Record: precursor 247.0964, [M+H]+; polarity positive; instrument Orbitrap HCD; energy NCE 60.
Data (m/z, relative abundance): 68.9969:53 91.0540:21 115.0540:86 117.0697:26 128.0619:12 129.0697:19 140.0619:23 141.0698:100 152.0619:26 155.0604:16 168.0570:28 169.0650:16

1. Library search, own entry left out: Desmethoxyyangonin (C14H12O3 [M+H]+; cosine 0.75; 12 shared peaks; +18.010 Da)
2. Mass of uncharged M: 246.0892
3. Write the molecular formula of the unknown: C14H14O4
4. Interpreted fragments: 168.0570 C12H8O+, 152.0619 C12H8+, 141.0698 C11H9+, 115.0540 C9H7+, 68.9969 C3HO2+
5. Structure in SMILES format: COC1=CC(=O)OC(C=Cc2ccccc2)C1O
